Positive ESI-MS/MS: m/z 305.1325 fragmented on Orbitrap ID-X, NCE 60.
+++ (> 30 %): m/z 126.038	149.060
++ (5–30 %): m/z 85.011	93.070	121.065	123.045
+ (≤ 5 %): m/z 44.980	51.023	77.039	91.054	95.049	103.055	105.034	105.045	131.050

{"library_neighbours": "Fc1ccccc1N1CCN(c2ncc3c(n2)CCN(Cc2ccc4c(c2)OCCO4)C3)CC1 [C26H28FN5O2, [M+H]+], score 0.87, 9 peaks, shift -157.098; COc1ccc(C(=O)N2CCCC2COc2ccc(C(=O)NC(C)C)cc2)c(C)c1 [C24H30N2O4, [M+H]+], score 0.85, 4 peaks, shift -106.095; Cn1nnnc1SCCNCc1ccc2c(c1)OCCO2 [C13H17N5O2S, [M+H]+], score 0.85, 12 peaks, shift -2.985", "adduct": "[M+H]+", "candidate_formulas": "C24H16 (+0.1 ppm), C8H22ClFN6OS (+1.3 ppm), C16H20N2O2S (+2.2 ppm), C11H15F3N6O (-2.4 ppm); 21 CHNOPSFCl formulas within 5 ppm", "formula": "C16H20N2O2S", "fragments": "149.060 C9H9O2+; 126.038 C6H8NS+; 123.045 C7H7O2+; 121.065 C8H9O+; 105.034 C7H5O+; 95.049 C6H7O+; 93.070 C7H9+; 91.054 C7H7+", "smiles": "Cc1nc(C)c(CN(C)Cc2ccc3c(c2)OCCO3)s1"}
